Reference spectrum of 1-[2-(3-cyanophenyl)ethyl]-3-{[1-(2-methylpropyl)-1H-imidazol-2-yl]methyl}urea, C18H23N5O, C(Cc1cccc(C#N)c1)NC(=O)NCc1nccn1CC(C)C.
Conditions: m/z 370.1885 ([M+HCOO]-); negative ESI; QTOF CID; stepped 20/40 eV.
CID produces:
(116.0498,33)(C8H6N-)  (195.1256,100)(C9H15N4O-)  (324.1826,46)(C18H22N5O-)
